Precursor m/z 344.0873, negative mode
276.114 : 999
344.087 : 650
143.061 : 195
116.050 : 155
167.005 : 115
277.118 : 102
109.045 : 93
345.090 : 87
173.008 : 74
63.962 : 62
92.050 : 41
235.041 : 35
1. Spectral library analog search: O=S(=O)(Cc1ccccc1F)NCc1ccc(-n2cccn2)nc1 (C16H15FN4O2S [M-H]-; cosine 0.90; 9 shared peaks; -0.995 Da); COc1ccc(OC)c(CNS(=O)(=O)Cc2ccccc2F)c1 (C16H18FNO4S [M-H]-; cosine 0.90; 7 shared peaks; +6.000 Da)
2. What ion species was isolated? [M-H]-
3. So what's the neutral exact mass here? 345.0947
4. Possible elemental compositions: C17H16FN3O2S (-0.4 ppm), C19H20ClNOS (-2.4 ppm), C13H25Cl2NO3S (+3.9 ppm), C10H18F6NO3P (+5.0 ppm), C9H21ClFN7S2 (-7.7 ppm); 84 CHNOPSFCl formulas within 10 ppm
5. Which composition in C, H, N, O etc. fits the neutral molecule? C17H16FN3O2S
6. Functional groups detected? sulfonamide; benzene ring; imidazole; aryl fluoride
7. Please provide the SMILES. c1(F)ccccc1CS(=O)(=O)NCc1ccccc1-n1ccnc1
8. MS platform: Bruker timsTOF Pro 2
9. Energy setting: stepped 20/40/60 eV
10. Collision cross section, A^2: 184.0
